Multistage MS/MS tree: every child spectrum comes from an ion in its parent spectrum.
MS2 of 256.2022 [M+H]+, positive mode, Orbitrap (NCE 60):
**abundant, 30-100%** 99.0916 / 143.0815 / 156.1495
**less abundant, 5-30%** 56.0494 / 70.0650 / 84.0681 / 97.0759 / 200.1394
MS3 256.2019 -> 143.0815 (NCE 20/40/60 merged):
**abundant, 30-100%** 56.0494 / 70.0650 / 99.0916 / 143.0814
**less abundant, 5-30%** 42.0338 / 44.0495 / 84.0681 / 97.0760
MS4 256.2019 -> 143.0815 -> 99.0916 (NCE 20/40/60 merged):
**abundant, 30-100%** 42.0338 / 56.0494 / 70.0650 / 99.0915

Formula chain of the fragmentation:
C13H26N3O2+ -(C7H15N)-> C6H11N2O2+ -(CO2)-> C5H11N2+
- Anyone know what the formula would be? C13H25N3O2
- Translate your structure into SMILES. CC(C)(C)OC(=O)N1CCN(CC2CNC2)CC1
